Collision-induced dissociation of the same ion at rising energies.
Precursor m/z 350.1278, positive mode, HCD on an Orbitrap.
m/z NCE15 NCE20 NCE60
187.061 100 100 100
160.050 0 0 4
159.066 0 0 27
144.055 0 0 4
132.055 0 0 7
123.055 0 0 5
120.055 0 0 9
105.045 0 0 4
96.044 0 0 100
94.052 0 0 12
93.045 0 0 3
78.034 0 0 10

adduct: [M+H]+
fragments: 187.061 C9H7N4O+; 159.066 C8H7N4+; 96.044 C5H6NO+; 78.034 C5H4N+
formula: C15H19N5O3S
smiles: CCN(C(=O)c1cnn(-c2ccccn2)c1N)C1CCS(=O)(=O)C1
